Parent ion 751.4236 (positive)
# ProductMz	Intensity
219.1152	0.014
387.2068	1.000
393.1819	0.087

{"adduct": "[2M+Na]+", "formula": "C20H29FN2O3", "smiles": "CC(=O)N1CCCC(C(=O)NC(COc2ccccc2F)C(C)(C)C)C1", "name": "1-acetyl-N-[1-(2-fluorophenoxy)-3,3-dimethylbutan-2-yl]piperidine-3-carboxamide", "instrument": "Bruker timsTOF Pro 2", "collision_energy": "60 eV", "ccs": "268.2"}
